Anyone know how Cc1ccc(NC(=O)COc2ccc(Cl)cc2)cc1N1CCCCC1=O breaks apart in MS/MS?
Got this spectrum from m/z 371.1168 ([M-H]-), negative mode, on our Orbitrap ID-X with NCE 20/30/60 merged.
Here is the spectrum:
tall, >30%: 371.1157 [C20H20ClN2O3-] / 313.1109 [C18H18ClN2O-] / 126.9952 [C6H4ClO-] | medium, 5-30%: 204.1025 [C12H14NO2-] | short, <5%: 257.0843 [C15H14ClN2-] / 126.0114
